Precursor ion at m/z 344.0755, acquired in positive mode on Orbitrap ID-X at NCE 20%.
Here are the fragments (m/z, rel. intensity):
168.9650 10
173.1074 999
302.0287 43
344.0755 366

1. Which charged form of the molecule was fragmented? [M+H]+
2. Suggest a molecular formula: C17H18BrN3
3. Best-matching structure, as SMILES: CCCn1c(CNc2ccc(Br)cc2)nc2ccccc21
